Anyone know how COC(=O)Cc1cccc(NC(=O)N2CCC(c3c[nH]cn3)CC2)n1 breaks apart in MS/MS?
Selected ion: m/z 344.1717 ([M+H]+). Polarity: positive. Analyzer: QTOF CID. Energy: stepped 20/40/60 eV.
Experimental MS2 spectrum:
[[315.166,31] (C16H21N5O2+); [194.057,34] (C8H8N3O3+); [193.061,756] (C9H9N2O3+); [188.129,29]; [185.130,23]; [178.099,24] (C9H12N3O+); [161.072,42] (C9H9N2O+); [161.034,155] (C8H5N2O2+); [152.119,805] (C8H14N3+); [150.104,168] (C8H12N3+); [135.092,34] (C8H11N2+); [133.040,999] (C7H5N2O+); [108.080,33] (C7H10N+); [106.029,37] (C6H4NO+); [95.061,62] (C5H7N2+)]
CCS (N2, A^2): 186.0
